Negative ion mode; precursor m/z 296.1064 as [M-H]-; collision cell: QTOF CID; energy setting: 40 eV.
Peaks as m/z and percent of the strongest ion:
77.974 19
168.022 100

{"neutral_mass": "297.1132", "candidate_formulas": "C15H20ClNO3 (+1.7 ppm), C9H15N9OS (+5.6 ppm), C13H17ClFN5 (-6.6 ppm); 32 CHNOPSFCl formulas within 10 ppm", "formula": "C15H20ClNO3", "precursor_ion": "C15H19ClNO3-", "smiles": "Cc1cccc(C(=O)NC(C)(CC(=O)O)C(C)C)c1Cl"}
